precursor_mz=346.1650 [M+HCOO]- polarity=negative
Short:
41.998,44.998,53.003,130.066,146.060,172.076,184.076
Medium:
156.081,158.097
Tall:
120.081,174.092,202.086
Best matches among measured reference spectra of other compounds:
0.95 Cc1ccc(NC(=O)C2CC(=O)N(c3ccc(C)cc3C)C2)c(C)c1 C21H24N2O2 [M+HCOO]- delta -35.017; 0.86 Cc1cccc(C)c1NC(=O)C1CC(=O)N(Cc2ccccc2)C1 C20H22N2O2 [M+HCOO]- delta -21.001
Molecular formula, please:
C18H23NO3
Peak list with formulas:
202.086 C12H12NO2-, 174.092 C11H12NO-, 158.097 C11H12N-, 156.081 C11H10N-, 120.081 C8H10N-
Any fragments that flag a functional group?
41.998 = cyanate
Substructures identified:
lactone; amide; benzene ring
Assigned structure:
Cc1ccc(C)c(NC(=O)C2CC(=O)OC23CCCCC3)c1
Which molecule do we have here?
N-(2,5-dimethylphenyl)-2-oxo-1-oxaspiro[4.5]decane-4-carboxamide
Instrument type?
Orbitrap ID-X
Collision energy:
NCE 60%
